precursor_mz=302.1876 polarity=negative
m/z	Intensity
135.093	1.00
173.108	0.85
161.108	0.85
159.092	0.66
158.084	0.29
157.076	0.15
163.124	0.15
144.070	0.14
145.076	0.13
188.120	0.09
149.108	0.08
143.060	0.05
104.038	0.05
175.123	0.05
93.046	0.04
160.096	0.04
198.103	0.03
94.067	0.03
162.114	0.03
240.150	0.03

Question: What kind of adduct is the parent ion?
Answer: [M-H]-
Question: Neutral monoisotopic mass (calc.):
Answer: 303.1947
Question: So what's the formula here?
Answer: C17H25N3O2
Question: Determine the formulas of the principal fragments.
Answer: 173.108 C11H13N2-; 161.108 C10H13N2-; 159.092 C10H11N2-; 158.084 C10H10N2-; 135.093 C8H11N2-
Question: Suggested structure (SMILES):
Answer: C(=O)(O)CC1(CN2CCc3nc(C(C)(C)C)ncc3C2)CC1
Question: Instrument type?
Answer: Bruker timsTOF Pro 2
Question: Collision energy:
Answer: 60 eV
Question: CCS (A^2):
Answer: 189.0
